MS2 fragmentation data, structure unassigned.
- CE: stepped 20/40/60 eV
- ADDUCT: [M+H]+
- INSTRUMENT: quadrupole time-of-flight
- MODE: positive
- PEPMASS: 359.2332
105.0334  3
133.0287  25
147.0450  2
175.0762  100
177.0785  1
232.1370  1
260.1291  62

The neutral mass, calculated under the [M+H]+ assumption, is 359.2332 - 1.0073 = 358.2259 Da.
Filtering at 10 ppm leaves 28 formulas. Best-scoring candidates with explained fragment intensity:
C12H32FN6O3P +0.5 ppm, 84%
C21H30N2O3 +0.8 ppm, 99%
C14H30N8OS -1.1 ppm, 99%
C16H33F3N2OS -1.8 ppm, 97%
C16H31ClN6O +3.2 ppm, 98%
Tie-break: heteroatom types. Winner C21H30N2O3 (+0.8 ppm, RDBE 8); runner-up C14H30N8OS needs more element kinds.
Fragment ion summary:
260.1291 C15H18NO3+, loss of C6H13N
175.0762 C11H11O2+, loss of C10H20N2O
133.0287 C8H5O2+, loss of C13H26N2O
So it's CCN(CC(=O)N1CCCCCC1)C(=O)c1cccc2c1OCC2(C)C, which fits C21H30N2O3.
